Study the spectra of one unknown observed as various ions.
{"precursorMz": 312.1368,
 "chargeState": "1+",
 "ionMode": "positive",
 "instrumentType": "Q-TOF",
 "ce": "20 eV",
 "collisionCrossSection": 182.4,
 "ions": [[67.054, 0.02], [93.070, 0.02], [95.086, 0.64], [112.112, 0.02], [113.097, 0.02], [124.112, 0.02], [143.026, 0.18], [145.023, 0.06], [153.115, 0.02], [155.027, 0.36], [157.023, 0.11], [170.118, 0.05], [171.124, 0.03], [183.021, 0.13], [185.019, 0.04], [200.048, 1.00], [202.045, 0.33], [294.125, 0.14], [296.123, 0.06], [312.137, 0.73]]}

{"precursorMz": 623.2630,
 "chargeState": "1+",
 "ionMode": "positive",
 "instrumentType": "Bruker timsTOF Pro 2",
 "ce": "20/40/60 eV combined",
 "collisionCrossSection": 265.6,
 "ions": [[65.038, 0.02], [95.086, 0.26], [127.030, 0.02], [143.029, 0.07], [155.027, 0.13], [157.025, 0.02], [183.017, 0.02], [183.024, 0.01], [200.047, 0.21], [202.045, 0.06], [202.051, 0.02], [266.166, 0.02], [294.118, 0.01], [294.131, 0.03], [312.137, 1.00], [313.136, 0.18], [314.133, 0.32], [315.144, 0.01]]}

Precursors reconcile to 311.1295 from 312.1368 as [M+H]+; 311.1279 from 623.2630 as [2M+H]+.
Formula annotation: C16H22ClNO3. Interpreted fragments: from the [2M+H]+ precursor, 312.137 C16H23ClNO3+, 200.047 C9H11ClNO2+, 155.027 C8H8ClO+, 95.086 C7H11+. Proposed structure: Cc1c(Cl)cccc1OCC(=O)NC1CCC(CO)CC1.
